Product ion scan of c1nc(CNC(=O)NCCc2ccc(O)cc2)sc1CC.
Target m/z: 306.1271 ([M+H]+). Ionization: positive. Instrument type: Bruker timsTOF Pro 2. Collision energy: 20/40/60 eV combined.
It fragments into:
peak_list = [(65.039,4,"C5H5+"),(99.026,24),(121.065,10,"C8H9O+"),(126.038,100,"C6H8NS+"),(138.092,4,"C8H12NO+"),(143.064,40,"C6H11N2S+"),(169.044,18,"C7H9N2OS+")]
Collision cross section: 164.1
